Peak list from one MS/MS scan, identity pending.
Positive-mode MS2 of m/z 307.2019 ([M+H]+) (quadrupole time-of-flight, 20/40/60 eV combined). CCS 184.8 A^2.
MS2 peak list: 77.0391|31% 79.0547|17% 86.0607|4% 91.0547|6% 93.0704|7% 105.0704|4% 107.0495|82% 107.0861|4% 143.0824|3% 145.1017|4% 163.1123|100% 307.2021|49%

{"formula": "C17H26N2O3", "groups": "amide, tertiary amine, benzene ring, morpholine", "smiles": "CNC(=O)C1CN(Cc2cccc(OCC(C)C)c2)CCO1"}
